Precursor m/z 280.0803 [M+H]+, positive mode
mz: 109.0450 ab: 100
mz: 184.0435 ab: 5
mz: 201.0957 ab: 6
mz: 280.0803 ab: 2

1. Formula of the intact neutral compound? C14H14FNO2S
2. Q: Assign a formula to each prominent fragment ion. 201.0957 C13H12FN+; 184.0435 C8H10NO2S+; 109.0450 C7H6F+
3. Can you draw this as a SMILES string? CS(=O)(=O)c1cccc(NCc2cccc(F)c2)c1
4. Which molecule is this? N-[(3-fluorophenyl)methyl]-3-methanesulfonylaniline
5. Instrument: Bruker timsTOF Pro 2
6. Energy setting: 20 eV
7. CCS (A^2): 166.9
